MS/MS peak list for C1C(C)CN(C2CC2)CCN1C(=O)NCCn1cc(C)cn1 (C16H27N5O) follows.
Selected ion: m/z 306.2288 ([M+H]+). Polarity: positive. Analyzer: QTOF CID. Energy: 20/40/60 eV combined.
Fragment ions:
306.229 7 C16H28N5O+
224.176 8 C12H22N3O+
181.134 3 C10H17N2O+
155.155 100 C9H19N2+
152.082 66 C7H10N3O+
141.103 3 C7H13N2O+
139.087 7 C7H11N2O+
113.072 2 C5H9N2O+
109.077 18 C6H9N2+
100.113 2 C6H14N+
98.097 8 C6H12N+
86.097 4 C5H12N+
84.082 9 C5H10N+
83.061 5 C4H7N2+
82.066 3 C5H8N+
70.030 2 C3H4NO+
CCS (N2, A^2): 169.1
